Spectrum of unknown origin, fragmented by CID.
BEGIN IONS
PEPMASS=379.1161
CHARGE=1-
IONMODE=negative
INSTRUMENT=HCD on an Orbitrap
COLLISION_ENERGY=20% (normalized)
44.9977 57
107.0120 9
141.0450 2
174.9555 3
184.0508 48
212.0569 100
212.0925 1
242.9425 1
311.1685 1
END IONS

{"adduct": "[M+HCOO]-", "neutral_mass": "334.1178", "precursor_ion": "C18H15N6O4-", "fragments": "212.0569 C10H6N5O-", "formula": "C17H14N6O2", "rdbe": "14", "groups": "benzene ring; pyrimidine", "smiles": "O=c1c2nnn(-c3ccccc3)c2ncn1Cc1cnoc1C1CC1"}
